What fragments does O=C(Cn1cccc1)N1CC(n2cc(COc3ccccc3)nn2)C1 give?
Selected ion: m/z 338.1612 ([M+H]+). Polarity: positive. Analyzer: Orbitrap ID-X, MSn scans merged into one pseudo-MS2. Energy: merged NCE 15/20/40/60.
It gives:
strong	80.0492	159.0916	187.0866
medium	79.0540	94.0650	106.0650	117.0571	118.0650	132.0807	133.0760	145.0760	147.0918	170.0600	171.0919	244.1194	338.1613
